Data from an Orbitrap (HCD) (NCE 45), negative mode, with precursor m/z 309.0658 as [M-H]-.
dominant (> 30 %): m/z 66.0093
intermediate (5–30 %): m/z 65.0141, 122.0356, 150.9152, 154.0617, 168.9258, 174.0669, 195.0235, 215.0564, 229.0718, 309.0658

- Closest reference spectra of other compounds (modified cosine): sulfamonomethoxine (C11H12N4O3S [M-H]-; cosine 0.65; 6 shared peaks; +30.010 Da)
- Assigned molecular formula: C12H14N4O4S
- Key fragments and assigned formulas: 154.0617 C6H8N3O2-, 122.0356 C5H4N3O-
- Molecule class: Benzene and substituted derivatives / Benzenesulfonamides
- Give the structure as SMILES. c1cc(N)ccc1S(=O)(=O)Nc1cc(OC)nc(OC)n1
- Compound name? sulfadimethoxine
